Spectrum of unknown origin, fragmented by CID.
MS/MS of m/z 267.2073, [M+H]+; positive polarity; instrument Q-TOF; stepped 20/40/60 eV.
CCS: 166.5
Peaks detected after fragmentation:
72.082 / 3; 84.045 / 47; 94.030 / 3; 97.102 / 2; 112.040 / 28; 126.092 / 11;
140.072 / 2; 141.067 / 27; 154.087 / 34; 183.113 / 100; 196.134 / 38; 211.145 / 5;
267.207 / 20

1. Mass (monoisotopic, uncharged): 266.1994
2. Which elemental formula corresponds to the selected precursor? C15H27N2O2+
3. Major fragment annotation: 196.134 C11H18NO2+; 183.113 C9H15N2O2+; 84.045 C4H6NO+
4. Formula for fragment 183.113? C9H15N2O2+
5. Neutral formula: C15H26N2O2
6. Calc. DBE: 4
7. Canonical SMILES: CC(C)N1CC(C(=O)N2CC(C)(C)C2(C)C)CC1=O
